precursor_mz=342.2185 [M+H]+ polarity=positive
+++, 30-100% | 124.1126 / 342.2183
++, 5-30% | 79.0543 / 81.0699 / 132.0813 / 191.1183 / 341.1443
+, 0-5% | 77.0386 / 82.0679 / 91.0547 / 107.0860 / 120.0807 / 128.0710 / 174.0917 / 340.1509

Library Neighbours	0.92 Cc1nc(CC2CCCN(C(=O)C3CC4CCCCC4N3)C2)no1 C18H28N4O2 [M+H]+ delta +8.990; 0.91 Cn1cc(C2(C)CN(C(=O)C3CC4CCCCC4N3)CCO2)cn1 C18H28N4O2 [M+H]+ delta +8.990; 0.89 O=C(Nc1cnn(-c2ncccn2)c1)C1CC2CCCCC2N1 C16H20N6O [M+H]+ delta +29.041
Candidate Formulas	C15H30F3N3S (-0.1 ppm), C20H27N3O2 (+2.6 ppm), C15H33FNO4P (-5.6 ppm); 29 CHNOPSFCl formulas within 10 ppm
Formula	C20H27N3O2
Smiles	CC(=O)Nc1cccc2c1CCN(C(=O)C1CC3CCCCC3N1)C2
Instrument	Bruker timsTOF Pro 2
Collision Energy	stepped 20/40/60 eV
Ccs	179.4
